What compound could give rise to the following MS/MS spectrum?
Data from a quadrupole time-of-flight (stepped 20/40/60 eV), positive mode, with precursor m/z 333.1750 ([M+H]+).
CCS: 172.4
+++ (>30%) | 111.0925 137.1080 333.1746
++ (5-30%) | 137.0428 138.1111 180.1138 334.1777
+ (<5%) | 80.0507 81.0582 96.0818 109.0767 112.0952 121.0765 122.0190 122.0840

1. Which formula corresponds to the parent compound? C17H24N4OS
2. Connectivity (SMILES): CSc1ccc(CNC(=O)NC(C)c2c(C)nn(C)c2C)cc1
